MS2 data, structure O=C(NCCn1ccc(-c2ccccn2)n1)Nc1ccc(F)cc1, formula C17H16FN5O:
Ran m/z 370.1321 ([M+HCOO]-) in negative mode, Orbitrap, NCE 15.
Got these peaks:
s [above 30% of base peak]: [324.127]
m [5-30%]: [44.998; 110.041; 144.057; 179.063]
